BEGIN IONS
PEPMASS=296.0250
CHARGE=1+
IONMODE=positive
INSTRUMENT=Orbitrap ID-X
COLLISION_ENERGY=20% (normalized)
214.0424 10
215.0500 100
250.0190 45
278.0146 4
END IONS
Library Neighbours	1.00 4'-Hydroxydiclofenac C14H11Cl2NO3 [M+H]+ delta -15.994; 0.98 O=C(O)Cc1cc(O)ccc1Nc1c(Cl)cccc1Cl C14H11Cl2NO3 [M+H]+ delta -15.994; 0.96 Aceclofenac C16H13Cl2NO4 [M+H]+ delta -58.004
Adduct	[M+H]+
Neutral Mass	295.0167
Candidate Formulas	C10H12ClFNO4P (+0.2 ppm), C7H10ClF4N3OS (+2.7 ppm), C14H11Cl2NO2 (+3.5 ppm); 31 CHNOPSFCl formulas within 5 ppm
Formula	C14H11Cl2NO2
Class	Benzene and substituted derivatives / Halobenzenes
Groups	carboxylic acid, aniline nitrogen, benzene ring, aryl chloride
Name	diclofenac
Smiles	O=C(O)Cc1ccccc1Nc1c(Cl)cccc1Cl
